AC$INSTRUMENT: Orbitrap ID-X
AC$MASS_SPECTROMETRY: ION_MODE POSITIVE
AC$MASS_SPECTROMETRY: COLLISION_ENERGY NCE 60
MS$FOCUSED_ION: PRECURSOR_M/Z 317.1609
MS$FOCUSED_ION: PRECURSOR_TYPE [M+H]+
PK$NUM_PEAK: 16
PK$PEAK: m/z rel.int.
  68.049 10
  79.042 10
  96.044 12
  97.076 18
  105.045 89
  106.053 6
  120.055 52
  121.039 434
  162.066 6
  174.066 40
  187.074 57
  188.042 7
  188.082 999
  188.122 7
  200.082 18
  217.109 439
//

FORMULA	C16H20N4O3
RDBE	9
SMILES	n1c(-c2ccncc2)noc1CC1CN(C(=O)OC(C)(C)C)C1
